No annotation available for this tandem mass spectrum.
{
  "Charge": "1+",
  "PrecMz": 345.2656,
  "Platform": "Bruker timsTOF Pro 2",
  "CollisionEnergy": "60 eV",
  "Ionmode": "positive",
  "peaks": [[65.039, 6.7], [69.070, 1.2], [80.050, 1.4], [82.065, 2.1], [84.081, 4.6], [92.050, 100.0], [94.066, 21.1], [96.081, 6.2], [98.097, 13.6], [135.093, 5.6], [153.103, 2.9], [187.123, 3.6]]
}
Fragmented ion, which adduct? [M+H]+. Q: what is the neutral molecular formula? C20H32N4O. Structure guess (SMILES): CN(Cc1cccnc1)CC1CCCN(C(=O)NCC2CCCC2)C1.
